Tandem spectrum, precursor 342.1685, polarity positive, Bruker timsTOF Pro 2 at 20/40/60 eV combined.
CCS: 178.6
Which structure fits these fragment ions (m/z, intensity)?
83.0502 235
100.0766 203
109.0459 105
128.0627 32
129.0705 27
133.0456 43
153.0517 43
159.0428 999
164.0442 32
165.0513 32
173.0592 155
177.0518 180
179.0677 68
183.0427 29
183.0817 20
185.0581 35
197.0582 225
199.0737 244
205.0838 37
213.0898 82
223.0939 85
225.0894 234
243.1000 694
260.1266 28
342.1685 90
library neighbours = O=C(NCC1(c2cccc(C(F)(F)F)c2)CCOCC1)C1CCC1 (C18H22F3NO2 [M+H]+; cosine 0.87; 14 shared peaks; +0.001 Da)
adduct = [M+H]+
formula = C18H22F3NO2
rdbe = 7
smiles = CC1CC1C(=O)NC(c1cccc(C(F)(F)F)c1)C1CCOCC1
